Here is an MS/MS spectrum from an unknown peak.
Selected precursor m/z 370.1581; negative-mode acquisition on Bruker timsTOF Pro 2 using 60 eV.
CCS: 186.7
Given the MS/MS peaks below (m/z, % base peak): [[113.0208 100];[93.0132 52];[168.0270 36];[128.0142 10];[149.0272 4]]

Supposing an [M+HCOO]- ion, M works out to 370.1581 - 44.9982 = 325.1599 Da.
Formula: C16H21F2N3O2, -0.9 ppm, RDBE 7 (one of 31 candidates at 10 ppm).
Annotated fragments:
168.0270 C8H4F2NO-, loss of C9H18N2O3
128.0142 C8H2NO-, loss of C9H20F2N2O3
113.0208 C6H3F2-, loss of C11H19N3O4
93.0132 C6H2F-, loss of C11H20FN3O4
The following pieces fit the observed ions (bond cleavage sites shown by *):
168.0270 *C(=O)NCc1cc(F)ccc1F
113.0208 *c1cc(F)ccc1F
The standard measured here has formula C16H21F2N3O2 and structure CC(=O)N1CCC(CN(C)C(=O)NCc2cc(F)ccc2F)C1.
